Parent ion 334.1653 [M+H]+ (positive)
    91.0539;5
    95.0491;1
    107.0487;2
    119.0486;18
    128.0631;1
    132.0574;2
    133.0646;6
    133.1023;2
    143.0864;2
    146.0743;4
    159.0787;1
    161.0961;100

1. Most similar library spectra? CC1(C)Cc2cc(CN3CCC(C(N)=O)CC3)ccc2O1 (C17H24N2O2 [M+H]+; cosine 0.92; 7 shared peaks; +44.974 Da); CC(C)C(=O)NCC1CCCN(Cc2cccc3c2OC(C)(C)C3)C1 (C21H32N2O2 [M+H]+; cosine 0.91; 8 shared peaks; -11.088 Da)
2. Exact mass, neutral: 333.1576
3. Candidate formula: C18H23NO5
4. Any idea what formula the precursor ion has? C18H24NO5+
5. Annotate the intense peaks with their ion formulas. 161.0961 C11H13O+; 146.0743 C10H10O+; 133.0646 C9H9O+; 119.0486 C8H7O+; 91.0539 C7H7+
6. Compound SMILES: CC1(C)CC(NC(=O)C2=CC(O)C(O)C(O)C2)c2ccccc2O1
7. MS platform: Bruker timsTOF Pro 2
8. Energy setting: 40 eV
9. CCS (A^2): 267.1
